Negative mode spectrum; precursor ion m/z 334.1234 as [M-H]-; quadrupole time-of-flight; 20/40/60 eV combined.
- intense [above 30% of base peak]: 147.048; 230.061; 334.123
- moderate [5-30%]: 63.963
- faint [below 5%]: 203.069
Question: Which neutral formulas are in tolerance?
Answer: C11H24F2NO6P (-0.8 ppm), C16H21N3O3S (+0.9 ppm), C16H19ClFN5 (-1.9 ppm), C12H25F3NO2PS (+3.3 ppm), C17H14FN7 (+3.6 ppm); 57 CHNOPSFCl formulas within 10 ppm
Question: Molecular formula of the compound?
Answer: C16H21N3O3S
Question: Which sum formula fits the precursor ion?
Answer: C16H20N3O3S-
Question: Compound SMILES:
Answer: O=S(=O)(CC1CCCC1)c1nnc(O)n1CCc1ccccc1
